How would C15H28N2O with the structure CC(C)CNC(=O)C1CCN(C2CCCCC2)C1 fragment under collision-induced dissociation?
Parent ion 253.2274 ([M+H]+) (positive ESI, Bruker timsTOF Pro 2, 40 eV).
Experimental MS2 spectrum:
S (over 30%): 70.0654 [C4H8N+]; 86.0603 [C4H8NO+]; 98.0607 [C5H8NO+]; 142.1237 [C8H16NO+]; 180.1388 [C11H18NO+]
M (5 to 30%): 68.0499 [C4H6N+]; 69.0336 [C4H5O+]; 74.0967 [C4H12N+]; 83.0858 [C6H11+]; 86.0968 [C5H12N+]; 97.0765 [C5H9N2+]; 110.0973 [C7H12N+]; 153.1395 [C9H17N2+]; 171.1496 [C9H19N2O+]; 253.2277 [C15H29N2O+]
W (up to 5%): 80.0500 [C5H6N+]; 82.0653 [C5H8N+]; 150.1279 [C10H16N+]; 179.1550 [C11H19N2+]; 251.2124
Ion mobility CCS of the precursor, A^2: 166.7
